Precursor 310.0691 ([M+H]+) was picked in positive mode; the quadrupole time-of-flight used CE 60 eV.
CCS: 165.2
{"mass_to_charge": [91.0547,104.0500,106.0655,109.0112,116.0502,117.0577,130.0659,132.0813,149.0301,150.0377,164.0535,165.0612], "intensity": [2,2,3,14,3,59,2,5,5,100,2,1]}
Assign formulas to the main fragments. 150.0377 C8H8NS+, 149.0301 C8H7NS+, 132.0813 C9H10N+, 117.0577 C8H7N+, 109.0112 C6H5S+. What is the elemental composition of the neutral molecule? C13H15N3O2S2. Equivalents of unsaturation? 8. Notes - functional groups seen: aniline nitrogen, sulfonamide, thioether, benzene ring, imidazole. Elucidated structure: Cc1ncc(S(=O)(=O)N2c3ccccc3SCC2C)[nH]1. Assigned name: 3-methyl-4-[(2-methyl-1H-imidazol-5-yl)sulfonyl]-3,4-dihydro-2H-1,4-benzothiazine.
